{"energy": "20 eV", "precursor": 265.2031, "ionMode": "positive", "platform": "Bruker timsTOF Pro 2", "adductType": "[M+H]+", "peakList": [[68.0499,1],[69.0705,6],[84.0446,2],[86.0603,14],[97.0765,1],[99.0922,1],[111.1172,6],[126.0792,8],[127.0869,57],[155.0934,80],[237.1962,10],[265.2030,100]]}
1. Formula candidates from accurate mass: C14H24N4O (+3.1 ppm), C13H29ClN2O (-3.9 ppm), C11H28N4OS (-9.7 ppm); 7 CHNOPSFCl formulas within 10 ppm
2. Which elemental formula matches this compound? C14H24N4O
3. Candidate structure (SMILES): CC1(C)CCCC(NC2COCC2n2ccnn2)C1
